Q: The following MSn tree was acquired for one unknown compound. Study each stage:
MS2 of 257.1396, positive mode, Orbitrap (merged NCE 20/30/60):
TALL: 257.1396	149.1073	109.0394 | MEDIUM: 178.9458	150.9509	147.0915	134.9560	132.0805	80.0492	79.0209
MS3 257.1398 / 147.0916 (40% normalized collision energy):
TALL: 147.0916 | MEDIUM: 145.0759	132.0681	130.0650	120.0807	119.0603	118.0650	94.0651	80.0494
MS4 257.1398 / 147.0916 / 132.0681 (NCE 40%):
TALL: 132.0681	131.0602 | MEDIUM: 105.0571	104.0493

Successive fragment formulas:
C14H17N4O+, minus C5H6N2O gives C9H11N2+, minus CH3 gives C8H8N2+
Q: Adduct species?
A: [M+H]+
Q: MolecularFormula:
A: C14H16N4O
Q: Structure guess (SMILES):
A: Cc1[nH]ncc1C(=O)N1CCCC1c1cccnc1
